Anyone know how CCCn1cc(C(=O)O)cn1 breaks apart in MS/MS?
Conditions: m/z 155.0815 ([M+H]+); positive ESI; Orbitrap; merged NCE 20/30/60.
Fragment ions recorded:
strong (>30%): 113.034 [C4H5N2O2+] 155.081 [C7H11N2O2+]
medium (5-30%): 41.038 [C3H5+] 42.034 43.054 [C3H7+] 69.044 [C3H5N2+] 95.024 [C4H3N2O+] 109.076 [C6H9N2+]
